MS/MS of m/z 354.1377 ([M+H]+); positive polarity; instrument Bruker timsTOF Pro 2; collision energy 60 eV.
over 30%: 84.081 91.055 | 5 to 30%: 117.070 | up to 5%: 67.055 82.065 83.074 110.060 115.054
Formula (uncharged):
C17H23NO5S
In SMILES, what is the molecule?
O=C(O)C1CCCCN1C(=O)CS(=O)(=O)CCCc1ccccc1
